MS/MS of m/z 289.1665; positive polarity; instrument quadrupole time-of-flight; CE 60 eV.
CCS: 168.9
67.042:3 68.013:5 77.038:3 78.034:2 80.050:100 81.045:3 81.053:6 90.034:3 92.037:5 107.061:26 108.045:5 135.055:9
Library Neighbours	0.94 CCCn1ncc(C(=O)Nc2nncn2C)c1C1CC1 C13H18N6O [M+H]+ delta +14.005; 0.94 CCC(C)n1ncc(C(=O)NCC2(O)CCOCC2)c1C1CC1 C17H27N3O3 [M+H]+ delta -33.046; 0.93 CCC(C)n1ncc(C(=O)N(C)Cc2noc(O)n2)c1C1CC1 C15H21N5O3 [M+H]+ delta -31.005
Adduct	[M+H]+
Candidate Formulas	C10H23F3N4S (-1.1 ppm), C15H20N4O2 (+2.1 ppm), C8H17FN10O (+7.4 ppm); 15 CHNOPSFCl formulas within 10 ppm
Formula	C15H20N4O2
Fragments	135.055 C7H7N2O+; 108.045 C6H6NO+; 107.061 C6H7N2+; 92.037 C5H4N2+; 90.034 C6H4N+; 80.050 C5H6N+; 68.013 C3H2NO+; 67.042 C4H5N+
Groups	amide, lactam, piperidine, pyrazole
Name	(4aR,7aS)-1-(3-cyclopropyl-1H-pyrazole-4-carbonyl)-6-methyl-octahydro-1H-pyrrolo[3,4-b]pyridin-5-one
Smiles	CN1CC2C(CCCN2C(=O)c2c[nH]nc2C2CC2)C1=O
